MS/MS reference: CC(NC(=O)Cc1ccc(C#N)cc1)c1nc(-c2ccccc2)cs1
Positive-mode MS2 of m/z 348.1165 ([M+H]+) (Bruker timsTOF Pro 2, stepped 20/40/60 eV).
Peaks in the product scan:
91.0546/24 = C7H7+|116.0498/3 = C8H6N+|134.0190/8|135.0267/17|188.0534/100 = C11H10NS+|190.0502/5|348.1171/16 = C20H18N3OS+
Ion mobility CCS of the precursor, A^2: 185.7
